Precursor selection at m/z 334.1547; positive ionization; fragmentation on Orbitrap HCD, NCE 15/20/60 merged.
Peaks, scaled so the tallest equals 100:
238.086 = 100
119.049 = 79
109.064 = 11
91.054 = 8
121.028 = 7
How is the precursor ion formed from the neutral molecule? [M+H]+. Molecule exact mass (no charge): 333.1477. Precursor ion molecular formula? C20H20N3O2+. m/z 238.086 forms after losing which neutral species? C5H8N2. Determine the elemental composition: C20H19N3O2. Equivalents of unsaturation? 13. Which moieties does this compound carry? amide; benzene ring; pyrazole. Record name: N-{4-[(3,5-dimethyl-1H-pyrazol-1-yl)carbonyl]phenyl}-3-methylbenzamide. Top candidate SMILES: Cc1cccc(C(=O)Nc2ccc(C(=O)n3nc(C)cc3C)cc2)c1.
